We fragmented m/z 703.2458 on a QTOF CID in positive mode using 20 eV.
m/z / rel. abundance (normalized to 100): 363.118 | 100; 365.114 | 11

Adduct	[2M+Na]+
Formula	C16H24N2O2S2
